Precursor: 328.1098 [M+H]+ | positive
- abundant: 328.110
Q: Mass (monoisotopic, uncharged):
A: 327.1026
Q: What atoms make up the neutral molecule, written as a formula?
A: C19H18ClNO2
Q: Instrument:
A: Orbitrap ID-X
Q: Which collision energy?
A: 20% (normalized)
